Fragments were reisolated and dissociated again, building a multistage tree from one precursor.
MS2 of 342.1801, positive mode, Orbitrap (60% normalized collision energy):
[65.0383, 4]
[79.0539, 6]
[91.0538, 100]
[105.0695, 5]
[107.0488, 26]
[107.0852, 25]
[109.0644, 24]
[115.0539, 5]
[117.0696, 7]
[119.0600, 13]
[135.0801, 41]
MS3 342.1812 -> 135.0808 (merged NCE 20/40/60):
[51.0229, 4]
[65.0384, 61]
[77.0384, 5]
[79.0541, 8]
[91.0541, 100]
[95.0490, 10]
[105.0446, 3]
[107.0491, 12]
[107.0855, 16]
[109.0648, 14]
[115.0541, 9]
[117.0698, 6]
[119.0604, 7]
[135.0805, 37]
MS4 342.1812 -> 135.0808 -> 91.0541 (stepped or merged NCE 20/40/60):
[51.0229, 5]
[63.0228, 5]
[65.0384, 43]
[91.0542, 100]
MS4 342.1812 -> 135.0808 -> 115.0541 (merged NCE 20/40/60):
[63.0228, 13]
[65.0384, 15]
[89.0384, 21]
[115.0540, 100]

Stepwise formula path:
C19H24N3O3+ -(C10H13N3O2)-> C9H11O+ -(C2H4O)-> C7H7+
C19H24N3O3+ -(C10H13N3O2)-> C9H11O+ -(H4O)-> C9H7+
1. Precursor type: [M+H]+
2. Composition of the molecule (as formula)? C19H23N3O3
3. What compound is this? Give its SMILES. CCOc1ccccc1CN1CCN(c2ccnc(OC)c2)C(=O)C1
